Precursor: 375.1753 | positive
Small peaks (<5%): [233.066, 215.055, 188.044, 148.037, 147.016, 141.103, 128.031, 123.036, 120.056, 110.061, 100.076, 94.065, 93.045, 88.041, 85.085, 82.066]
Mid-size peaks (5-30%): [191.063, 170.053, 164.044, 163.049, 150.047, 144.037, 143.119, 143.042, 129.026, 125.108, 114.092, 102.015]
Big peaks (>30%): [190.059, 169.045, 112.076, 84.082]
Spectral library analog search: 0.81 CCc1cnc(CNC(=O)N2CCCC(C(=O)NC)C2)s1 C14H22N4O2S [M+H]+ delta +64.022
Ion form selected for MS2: [M+H]+
Computed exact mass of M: 374.1678
Suggest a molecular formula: C15H21F3N6O2
MS2 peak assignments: 190.059 C7H7F3N3+; 170.053 C7H6F2N3+; 114.092 C6H12NO+; 112.076 C6H10NO+; 84.082 C5H10N+
Count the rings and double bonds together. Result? 7
Molecular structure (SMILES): CNC(=O)C1CCCN(C(=O)NCCNc2nccc(C(F)(F)F)n2)C1
Instrument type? Bruker timsTOF Pro 2
CE: 60 eV
CCS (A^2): 182.0
